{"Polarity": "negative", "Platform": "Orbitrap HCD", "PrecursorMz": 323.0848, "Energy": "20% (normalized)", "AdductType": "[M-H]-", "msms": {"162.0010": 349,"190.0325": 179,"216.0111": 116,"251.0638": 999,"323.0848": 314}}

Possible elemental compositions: C18H16N2O2S (-3.6 ppm), C12H15F3N2O5 (-3.8 ppm), C16H10F2N6 (-4.4 ppm); 36 CHNOPSFCl formulas within 5 ppm
Which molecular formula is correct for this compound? C18H16N2O2S
Suggested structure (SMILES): Cc1ccc(N2C(=O)CCSC23C(=O)Nc2ccccc23)cc1
